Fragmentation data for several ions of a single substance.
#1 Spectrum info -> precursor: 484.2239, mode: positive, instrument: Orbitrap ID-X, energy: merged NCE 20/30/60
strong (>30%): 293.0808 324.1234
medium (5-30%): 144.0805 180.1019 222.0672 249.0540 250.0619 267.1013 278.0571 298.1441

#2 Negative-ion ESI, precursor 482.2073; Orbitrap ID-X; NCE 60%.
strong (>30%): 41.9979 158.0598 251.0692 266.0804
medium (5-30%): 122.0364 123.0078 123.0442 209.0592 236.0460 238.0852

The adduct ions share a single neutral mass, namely 483.2166 from 484.2239 as [M+H]+; 483.2146 from 482.2073 as [M-H]-.
FORMULA: C29H29N3O4
FRAGMENTS: from the [M-H]- precursor, 266.0804 C16H12NO3-, 251.0692 C16H11O3-, 158.0598 C10H8NO-, 123.0442 C7H7O2-, 41.9979 CNO-
CLASS: Organoheterocyclic compounds > Isoquinolines and derivatives > Isoquinolones and derivatives
SMILES: c1[nH]c2ccccc2c1CCNC(=O)C1c2ccccc2C(=O)N(C)C1c1ccc(OC)c(OC)c1
